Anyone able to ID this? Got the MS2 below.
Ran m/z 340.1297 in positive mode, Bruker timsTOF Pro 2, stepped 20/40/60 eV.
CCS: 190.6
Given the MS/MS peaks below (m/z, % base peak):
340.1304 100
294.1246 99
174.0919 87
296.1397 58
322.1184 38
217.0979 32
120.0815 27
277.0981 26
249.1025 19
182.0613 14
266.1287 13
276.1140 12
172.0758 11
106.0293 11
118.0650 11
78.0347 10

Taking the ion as [M+H]+, the neutral mass is 340.1297 - 1.0073 = 339.1224 Da.
Got 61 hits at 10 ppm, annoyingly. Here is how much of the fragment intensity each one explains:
C11H17N9O2S -0.5 ppm, 100%
C18H17N3O4 +1.5 ppm, 100%
C12H18N7O3P +4.6 ppm, 100%
Parsimony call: C18H17N3O4 (+1.5 ppm, RDBE 12) beats C11H17N9O2S, which covers the fragments equally but needs more heteroatom kinds.
Main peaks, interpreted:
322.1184 C18H16N3O3+, loss of water (H2O)
296.1397 C17H18N3O2+, loss of carbon dioxide (CO2)
294.1246 C17H16N3O2+, loss of formic acid (or H2O + CO) (CH2O2)
217.0979 C12H13N2O2+, loss of C6H5NO2
174.0919 C11H12NO+, loss of C7H6N2O3
Substructure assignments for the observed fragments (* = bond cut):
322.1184 *C(=O)c1ccc(C(=O)NC2CC(C)N(c3ccccc3)C2=O)cn1
296.1397 *c1ccc(C(=O)NC2CC(C)N(c3ccccc3)C2=O)cn1
294.1246 *c1ccc(C(=O)NC2CC(C)N(c3ccccc3)C2=O)cn1
217.0979 *C(=O)NC1CC(C)N(c2ccccc2)C1=O
Solution: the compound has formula C18H17N3O4 and SMILES CC1CC(NC(=O)c2ccc(C(=O)O)nc2)C(=O)N1c1ccccc1.
Other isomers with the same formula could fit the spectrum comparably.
